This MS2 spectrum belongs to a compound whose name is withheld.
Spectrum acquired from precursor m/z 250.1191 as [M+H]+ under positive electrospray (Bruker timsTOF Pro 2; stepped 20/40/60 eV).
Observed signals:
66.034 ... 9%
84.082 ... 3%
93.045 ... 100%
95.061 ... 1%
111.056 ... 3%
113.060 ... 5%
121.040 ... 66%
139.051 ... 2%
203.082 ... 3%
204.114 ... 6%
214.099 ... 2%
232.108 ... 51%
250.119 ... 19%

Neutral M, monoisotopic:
249.1113
Give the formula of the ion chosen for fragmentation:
C12H16N3O3+
Annotated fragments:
232.108 C12H14N3O2+; 204.114 C11H14N3O+; 121.040 C6H5N2O+; 93.045 C5H5N2+; 66.034 C4H4N+
Can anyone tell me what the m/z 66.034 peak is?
C4H4N+
Which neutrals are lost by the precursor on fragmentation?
H2O (water) to 232.108; CH2O2 (formic acid (or H2O + CO)) to 204.114
Structurally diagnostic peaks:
84.082 = tetrahydropyridinium (piperidine type)
Formula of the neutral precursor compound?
C12H15N3O3
RDB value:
7
Annotated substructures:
carboxylic acid; amide; piperidine
Structure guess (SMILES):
Cc1cnc(C(=O)N2CCCC(C(=O)O)C2)cn1
